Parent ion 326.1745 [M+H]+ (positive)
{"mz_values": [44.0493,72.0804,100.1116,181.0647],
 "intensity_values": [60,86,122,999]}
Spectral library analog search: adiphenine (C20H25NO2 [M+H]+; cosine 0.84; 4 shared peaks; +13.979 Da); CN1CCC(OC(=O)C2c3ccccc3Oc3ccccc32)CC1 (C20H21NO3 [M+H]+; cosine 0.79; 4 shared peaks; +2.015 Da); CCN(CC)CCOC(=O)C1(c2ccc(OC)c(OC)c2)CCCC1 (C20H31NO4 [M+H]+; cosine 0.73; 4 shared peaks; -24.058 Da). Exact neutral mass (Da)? 325.1678. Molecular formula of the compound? C20H23NO3. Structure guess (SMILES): CCN(CC)CCOC(=O)C1c2ccccc2Oc2ccccc21. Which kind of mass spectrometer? Orbitrap ID-X. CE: 60% (normalized).
